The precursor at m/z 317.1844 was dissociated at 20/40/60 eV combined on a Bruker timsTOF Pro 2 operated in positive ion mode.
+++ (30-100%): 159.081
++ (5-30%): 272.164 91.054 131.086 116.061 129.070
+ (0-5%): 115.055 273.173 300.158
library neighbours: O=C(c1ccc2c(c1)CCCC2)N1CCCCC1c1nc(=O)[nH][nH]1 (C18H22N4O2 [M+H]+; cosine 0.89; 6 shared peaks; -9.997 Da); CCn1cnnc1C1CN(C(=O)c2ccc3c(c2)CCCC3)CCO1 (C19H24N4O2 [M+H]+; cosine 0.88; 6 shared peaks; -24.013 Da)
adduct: [M+H]+
neutral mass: 316.1787
formula: C18H24N2O3
precursor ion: C18H25N2O3+
smiles: COCC1(C(N)=O)CCCN1C(=O)c1ccc2c(c1)CCCC2
name: 2-(methoxymethyl)-1-(5,6,7,8-tetrahydronaphthalene-2-carbonyl)pyrrolidine-2-carboxamide
